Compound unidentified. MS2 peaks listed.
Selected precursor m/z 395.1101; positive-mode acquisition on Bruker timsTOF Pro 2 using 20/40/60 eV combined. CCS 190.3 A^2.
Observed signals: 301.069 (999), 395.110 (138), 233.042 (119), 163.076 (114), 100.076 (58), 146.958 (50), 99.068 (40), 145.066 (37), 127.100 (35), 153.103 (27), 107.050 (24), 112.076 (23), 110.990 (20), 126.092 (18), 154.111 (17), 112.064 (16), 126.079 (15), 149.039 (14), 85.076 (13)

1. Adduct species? [M+H]+
2. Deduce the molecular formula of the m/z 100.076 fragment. C5H10NO+
3. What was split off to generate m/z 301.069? C6H6O
4. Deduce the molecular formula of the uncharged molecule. C18H22N2O4S2
5. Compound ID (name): 4-phenoxy-1-[4-(thiophene-2-sulfonyl)piperazin-1-yl]butan-1-one
6. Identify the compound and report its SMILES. O=C(CCCOc1ccccc1)N1CCN(S(=O)(=O)c2cccs2)CC1
